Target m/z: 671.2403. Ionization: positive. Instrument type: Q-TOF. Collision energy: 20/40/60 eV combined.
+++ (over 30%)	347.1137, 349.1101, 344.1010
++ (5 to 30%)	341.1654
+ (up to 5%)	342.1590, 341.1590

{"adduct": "[2M+Na]+", "formula": "C16H21ClN2O3"}
